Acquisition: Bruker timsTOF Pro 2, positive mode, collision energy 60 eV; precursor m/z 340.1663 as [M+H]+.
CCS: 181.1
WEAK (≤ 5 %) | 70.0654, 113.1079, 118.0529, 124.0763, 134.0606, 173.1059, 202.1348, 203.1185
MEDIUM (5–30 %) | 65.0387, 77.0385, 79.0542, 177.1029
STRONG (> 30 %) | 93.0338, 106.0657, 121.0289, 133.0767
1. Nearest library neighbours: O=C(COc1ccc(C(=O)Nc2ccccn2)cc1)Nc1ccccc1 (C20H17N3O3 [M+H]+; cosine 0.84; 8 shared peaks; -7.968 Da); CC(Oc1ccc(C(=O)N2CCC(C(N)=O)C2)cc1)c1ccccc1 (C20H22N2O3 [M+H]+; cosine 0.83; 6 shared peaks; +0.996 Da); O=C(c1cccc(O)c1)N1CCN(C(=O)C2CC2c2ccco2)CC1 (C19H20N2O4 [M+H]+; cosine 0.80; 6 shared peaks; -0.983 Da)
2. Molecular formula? C19H21N3O3
3. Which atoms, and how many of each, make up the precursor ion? C19H22N3O3+
4. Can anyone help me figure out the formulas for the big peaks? 121.0289 C7H5O2+; 106.0657 C7H8N+; 93.0338 C6H5O+
5. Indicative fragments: 77.0385 = phenyl
6. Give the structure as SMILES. CCc1ccnc(C(=O)N2CCN(C(=O)c3ccc(O)cc3)CC2)c1
